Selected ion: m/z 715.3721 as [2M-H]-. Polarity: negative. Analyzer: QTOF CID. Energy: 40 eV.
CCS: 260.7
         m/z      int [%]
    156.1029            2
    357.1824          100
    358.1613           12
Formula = C20H26N2O4
Smiles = O=C(O)CCC1CCCN(C(=O)C2CC(=O)N(Cc3ccccc3)C2)C1
Name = 3-[1-(1-benzyl-5-oxopyrrolidine-3-carbonyl)piperidin-3-yl]propanoic acid
